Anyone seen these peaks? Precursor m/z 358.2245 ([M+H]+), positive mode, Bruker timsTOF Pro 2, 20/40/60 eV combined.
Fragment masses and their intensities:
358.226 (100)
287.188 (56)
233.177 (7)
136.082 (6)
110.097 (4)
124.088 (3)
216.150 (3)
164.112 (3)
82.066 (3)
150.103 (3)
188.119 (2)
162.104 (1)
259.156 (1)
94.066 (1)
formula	C19H27N5O2
smiles	CC(=O)N1CC(C(=O)N2C3CCC2CN(c2cc(C)nc(C)n2)CC3)C1
